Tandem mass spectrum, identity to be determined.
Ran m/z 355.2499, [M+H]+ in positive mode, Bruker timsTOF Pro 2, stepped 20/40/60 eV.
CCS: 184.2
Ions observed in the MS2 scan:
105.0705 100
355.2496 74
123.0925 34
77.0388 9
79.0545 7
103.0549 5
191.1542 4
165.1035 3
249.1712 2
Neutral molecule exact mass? 354.2420. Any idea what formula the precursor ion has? C21H31N4O+. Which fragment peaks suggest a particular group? 77.0388 = phenyl. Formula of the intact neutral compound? C21H30N4O. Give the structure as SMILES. Cc1ccccc1CN1CCN(C(=O)CCc2c(C)nn(C)c2C)CC1.
